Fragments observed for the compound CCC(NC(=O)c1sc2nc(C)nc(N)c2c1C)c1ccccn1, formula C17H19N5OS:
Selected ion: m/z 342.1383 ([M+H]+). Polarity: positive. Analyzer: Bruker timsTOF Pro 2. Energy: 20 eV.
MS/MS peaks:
peaks <- data.frame(mz = c(120.081, 163.087, 180.059, 206.039, 223.066, 342.138),
  intensity = c(15.7, 5.0, 7.3, 100.0, 3.8, 73.4))
